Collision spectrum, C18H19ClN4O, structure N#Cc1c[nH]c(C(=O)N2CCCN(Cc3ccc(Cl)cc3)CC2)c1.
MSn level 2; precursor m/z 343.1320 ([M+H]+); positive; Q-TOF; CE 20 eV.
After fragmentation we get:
W (0-5%): [99.0927	101.1075	217.1088]
M (5-30%): [127.0873]
S (30-100%): [125.0155	225.1156	343.1326]
CCS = 186.3
